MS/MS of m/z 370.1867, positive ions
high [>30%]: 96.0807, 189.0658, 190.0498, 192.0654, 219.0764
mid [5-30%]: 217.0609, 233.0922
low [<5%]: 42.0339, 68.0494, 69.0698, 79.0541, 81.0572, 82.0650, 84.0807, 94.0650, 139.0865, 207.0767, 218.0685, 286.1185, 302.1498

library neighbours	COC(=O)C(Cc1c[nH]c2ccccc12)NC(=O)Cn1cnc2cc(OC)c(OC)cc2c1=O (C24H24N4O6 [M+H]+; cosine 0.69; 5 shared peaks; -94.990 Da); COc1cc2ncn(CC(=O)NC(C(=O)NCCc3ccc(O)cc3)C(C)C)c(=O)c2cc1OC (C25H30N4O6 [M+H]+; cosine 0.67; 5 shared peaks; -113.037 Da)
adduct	[M+H]+
formula	C19H23N5O3
groups	methoxy; tertiary amine; benzene ring; piperidine; imidazole; pyrimidine
smiles	n1ccn(C2CCCN(Cc3nc4cc(OC)c(OC)cc4c(=O)[nH]3)C2)c1
instrument	Orbitrap ID-X
collision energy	NCE 60%
